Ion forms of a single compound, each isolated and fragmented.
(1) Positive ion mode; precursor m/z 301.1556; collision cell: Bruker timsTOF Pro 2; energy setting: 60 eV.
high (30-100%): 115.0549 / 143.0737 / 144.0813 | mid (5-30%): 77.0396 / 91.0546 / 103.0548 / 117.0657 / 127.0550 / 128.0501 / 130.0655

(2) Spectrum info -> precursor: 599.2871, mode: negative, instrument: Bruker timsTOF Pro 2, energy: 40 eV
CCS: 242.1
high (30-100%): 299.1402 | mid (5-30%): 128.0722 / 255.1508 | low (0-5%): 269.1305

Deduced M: 300.1483 from 301.1556 as [M+H]+; 300.1472 from 599.2871 as [2M-H]-.
1. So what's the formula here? C17H20N2O3
2. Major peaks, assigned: from the [M+H]+ precursor, 144.0813 C10H10N+; 143.0737 C10H9N+; 130.0655 C9H8N+; 128.0501 C9H6N+; 115.0549 C9H7+
3. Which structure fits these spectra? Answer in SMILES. Cc1cn(CC(=O)N2CCC(C)(C(=O)O)C2)c2ccccc12
